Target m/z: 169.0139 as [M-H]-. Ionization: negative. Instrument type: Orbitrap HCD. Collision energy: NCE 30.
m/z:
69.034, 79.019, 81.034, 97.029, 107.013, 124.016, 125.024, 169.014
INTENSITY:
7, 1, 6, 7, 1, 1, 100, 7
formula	C7H6O5
smiles	O=C(O)c1cc(O)c(O)c(O)c1
name	Gallic acid
